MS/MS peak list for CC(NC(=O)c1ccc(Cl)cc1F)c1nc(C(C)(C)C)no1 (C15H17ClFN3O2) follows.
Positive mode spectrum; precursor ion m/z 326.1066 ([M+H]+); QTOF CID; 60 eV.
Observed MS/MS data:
156.986 100 C7H3ClFO+
128.991 83 C6H3ClF+
108.984 17 C6H2Cl+
74.016 4
93.013 3 C6H2F+
